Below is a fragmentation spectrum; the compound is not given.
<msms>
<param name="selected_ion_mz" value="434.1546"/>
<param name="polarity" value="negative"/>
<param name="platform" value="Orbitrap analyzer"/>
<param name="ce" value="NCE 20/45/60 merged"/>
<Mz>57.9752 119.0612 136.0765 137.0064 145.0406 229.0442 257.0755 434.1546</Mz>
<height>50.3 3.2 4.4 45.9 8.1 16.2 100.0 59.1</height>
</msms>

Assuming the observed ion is [M-H]-, M is 434.1546 + 1.0073 = 435.1619 Da.
Formula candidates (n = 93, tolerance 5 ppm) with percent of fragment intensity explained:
C24H25N3O3S +0.5 ppm, 100%
C17H25N9OS2 -1.1 ppm, 100%
C14H23F2N9O3S +1.4 ppm, 100%
C21H26FN3O4S -2.1 ppm, 100%
Although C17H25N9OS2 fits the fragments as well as C24H25N3O3S does, the formula is C24H25N3O3S (+0.5 ppm, RDBE 14).
Breaking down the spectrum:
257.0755 C14H13N2OS-, loss of C10H11NO2
229.0442 C12H9N2OS-, loss of C12H15NO2
136.0765 C8H10NO-, loss of C16H14N2O2S
With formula C24H25N3O3S, the structure that explains the spectrum is COc1ccccc1CCNC(=O)C1CCCc2sc(NC(=O)c3ccccc3)nc21.
